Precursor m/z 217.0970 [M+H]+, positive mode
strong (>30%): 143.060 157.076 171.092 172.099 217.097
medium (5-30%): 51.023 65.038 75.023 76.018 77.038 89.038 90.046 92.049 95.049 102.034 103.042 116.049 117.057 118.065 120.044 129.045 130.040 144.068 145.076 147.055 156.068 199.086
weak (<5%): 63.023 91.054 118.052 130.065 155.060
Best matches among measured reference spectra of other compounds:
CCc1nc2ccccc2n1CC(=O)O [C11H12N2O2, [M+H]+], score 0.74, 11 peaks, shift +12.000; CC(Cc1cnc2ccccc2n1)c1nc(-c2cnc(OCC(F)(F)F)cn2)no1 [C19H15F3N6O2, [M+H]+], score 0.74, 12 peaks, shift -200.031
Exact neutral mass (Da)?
216.0899
Formulas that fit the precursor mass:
C12H12N2O2 (-0.7 ppm), C9H16ClF3 (+2.1 ppm), C7H13ClN6 (+3.2 ppm)
What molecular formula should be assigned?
C12H12N2O2
Assign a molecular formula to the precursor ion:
C12H13N2O2+
MS2 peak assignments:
172.099 C11H12N2+; 171.092 C11H11N2+; 157.076 C10H9N2+; 156.068 C10H8N2+; 145.076 C9H9N2+; 144.068 C9H8N2+; 143.060 C9H7N2+; 129.045 C8H5N2+
Structure, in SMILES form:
CC(Cc1cnc2ccccc2n1)C(=O)O
What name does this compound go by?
2-methyl-3-(quinoxalin-2-yl)propanoic acid
Instrument:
Orbitrap ID-X, MSn scans merged into one pseudo-MS2
Energy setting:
merged NCE 20/40/45/60
